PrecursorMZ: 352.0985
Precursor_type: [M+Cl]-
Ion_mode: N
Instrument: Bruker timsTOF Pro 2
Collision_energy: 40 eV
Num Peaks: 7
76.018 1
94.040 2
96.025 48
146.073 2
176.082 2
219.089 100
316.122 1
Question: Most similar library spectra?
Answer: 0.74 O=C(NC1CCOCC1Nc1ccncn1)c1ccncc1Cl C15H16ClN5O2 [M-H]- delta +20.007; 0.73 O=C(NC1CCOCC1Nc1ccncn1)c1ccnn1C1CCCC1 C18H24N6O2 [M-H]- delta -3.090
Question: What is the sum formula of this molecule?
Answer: C15H16FN5O2
Question: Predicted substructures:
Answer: amide; pyridine; pyrimidine; aryl fluoride
Question: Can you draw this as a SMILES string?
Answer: O=C(NC1CCOCC1Nc1ccncn1)c1ccncc1F
